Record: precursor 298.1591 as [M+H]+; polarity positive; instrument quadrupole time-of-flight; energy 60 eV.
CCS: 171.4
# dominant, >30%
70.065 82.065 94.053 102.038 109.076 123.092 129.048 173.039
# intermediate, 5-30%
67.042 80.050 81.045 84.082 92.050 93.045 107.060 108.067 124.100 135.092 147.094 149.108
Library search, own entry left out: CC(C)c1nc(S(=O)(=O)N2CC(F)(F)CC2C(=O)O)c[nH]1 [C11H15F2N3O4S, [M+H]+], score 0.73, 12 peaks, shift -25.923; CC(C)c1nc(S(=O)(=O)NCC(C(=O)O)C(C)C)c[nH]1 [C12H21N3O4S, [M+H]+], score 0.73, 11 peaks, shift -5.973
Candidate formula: C14H23N3O2S
SMILES: CC(C)c1nc(S(=O)(=O)N(CC2CC2)CC2CC2)c[nH]1
